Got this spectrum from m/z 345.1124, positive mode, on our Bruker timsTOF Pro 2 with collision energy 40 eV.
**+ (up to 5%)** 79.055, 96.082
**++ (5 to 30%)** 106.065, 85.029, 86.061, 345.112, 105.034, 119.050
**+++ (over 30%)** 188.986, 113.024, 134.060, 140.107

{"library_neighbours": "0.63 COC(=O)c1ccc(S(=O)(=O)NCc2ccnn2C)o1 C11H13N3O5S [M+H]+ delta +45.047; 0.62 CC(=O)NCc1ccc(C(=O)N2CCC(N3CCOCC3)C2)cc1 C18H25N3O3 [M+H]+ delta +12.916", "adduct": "[M+H]+", "formula": "C14H20N2O6S", "smiles": "COC(=O)c1ccc(S(=O)(=O)NC2CC(N3CCOCC3)C2)o1", "name": "methyl 5-{[3-(morpholin-4-yl)cyclobutyl]sulfamoyl}furan-2-carboxylate"}
